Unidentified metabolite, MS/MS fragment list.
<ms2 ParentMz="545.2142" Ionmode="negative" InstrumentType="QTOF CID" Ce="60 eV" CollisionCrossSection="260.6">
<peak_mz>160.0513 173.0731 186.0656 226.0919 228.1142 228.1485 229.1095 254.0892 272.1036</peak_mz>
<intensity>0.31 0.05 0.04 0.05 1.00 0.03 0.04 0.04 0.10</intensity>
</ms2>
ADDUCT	[2M-H]-
FORMULA	C14H15N3O3
SMILES	O=C(O)C1CCN(c2nc3ccccc3c(=O)[nH]2)CC1
